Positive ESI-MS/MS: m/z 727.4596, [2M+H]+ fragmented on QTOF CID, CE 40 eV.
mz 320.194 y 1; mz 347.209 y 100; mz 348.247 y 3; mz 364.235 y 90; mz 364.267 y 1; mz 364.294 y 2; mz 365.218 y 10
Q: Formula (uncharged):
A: C18H29N5O3
Q: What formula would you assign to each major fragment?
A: 364.235 C18H30N5O3+; 347.209 C18H27N4O3+
Q: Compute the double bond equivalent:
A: 7
Q: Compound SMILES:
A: C1CC(n2cnc(C(N)=O)c2N)CCN1C(=O)C1CCOC(CCC)C1
Q: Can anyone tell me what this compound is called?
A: 5-amino-1-[1-(2-propyloxane-4-carbonyl)piperidin-4-yl]-1H-imidazole-4-carboxamide
